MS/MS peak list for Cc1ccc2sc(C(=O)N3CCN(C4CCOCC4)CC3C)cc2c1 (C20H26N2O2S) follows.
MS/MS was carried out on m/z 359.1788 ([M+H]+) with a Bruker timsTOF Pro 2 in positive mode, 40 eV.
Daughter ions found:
m/z           intensity (%) annotation
-----------------------------------------
147.0273      7             C9H7S+
175.0221      100           C10H7OS+
177.0190      5
218.0642      2             C12H12NOS+
Ion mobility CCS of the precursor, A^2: 194.5
